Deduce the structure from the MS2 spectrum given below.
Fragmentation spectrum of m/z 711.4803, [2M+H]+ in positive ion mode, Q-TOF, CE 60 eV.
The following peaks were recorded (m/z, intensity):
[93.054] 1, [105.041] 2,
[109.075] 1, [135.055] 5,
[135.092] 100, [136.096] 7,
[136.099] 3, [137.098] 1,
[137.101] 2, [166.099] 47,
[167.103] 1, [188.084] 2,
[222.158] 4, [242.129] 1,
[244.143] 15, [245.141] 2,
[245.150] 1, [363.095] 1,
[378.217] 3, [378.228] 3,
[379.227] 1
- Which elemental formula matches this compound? C20H29N5O
- Top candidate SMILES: C(C)(C)(C)n1nc(C(=O)N(C)C2CCCc3c2cnn3C)cc1C1CC1
